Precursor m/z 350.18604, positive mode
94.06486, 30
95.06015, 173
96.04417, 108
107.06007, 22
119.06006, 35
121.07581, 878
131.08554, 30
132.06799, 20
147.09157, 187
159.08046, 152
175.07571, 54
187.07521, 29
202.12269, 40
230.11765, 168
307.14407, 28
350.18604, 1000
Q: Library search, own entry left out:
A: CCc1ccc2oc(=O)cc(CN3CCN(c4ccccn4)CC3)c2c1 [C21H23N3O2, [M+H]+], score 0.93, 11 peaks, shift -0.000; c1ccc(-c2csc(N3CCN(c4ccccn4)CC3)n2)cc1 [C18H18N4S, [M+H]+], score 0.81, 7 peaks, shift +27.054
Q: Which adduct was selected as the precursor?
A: [M+H]+
Q: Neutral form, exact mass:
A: 349.1790
Q: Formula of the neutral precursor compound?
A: C21H23N3O2
Q: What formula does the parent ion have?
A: C21H24N3O2+
Q: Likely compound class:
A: Diazinanes
Q: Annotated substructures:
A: tertiary amine, benzene ring, pyridine, piperazine
Q: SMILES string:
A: Cc1cc(C)c2c(CN3CCN(c4ccccn4)CC3)cc(=O)oc2c1
Q: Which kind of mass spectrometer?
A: Orbitrap ID-X
Q: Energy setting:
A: NCE 20/30/60 merged
